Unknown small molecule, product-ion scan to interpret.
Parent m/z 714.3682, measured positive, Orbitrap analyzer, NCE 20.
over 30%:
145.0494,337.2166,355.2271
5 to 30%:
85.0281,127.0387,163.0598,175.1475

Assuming [M+NH4]+, subtracting the adduct gives 714.3682 - 18.0338 = 696.3344 Da for the neutral.
407 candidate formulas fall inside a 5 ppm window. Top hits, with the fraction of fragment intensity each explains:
C32H44N10O8 0.0 ppm, 100%
C36H53FO10S 0.0 ppm, 100%
C40H48N4O5S -0.2 ppm, 100%
C35H52O14 -1.9 ppm, 100%
Candidate C35H52O14 preferred (-1.9 ppm, RDBE 10); candidates such as C32H44N10O8 achieve the same coverage only with more heteroatom kinds.
MS2 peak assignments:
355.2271 C23H31O3+, loss of C12H25NO11
337.2166 C23H29O2+, loss of C12H27NO12
163.0598 C6H11O5+, loss of C29H45NO9
145.0494 C6H9O4+, loss of C29H47NO10
85.0281 C4H5O2+, loss of C31H51NO12
Interpreted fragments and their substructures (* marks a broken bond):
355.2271 *C1CCC2(C)C(=CCC3C2CCC2(C)C(=C4COC(=O)C4)CCC32O)C1
337.2166 *C1CCC2(C)C(=CCC3C2CCC2(C)C(=C4COC(=O)C4)CCC32*)C1
163.0598 *C1OC(CO)C(O)C(O)C1O
Answer: C35H52O14, C12(O)CCC(=C3COC(=O)C3)C1(C)CCC1C2CC=C2CC(OC3OC(CO)C(O)C(OC4OC(CO)C(O)C(O)C4O)C3O)CCC21C
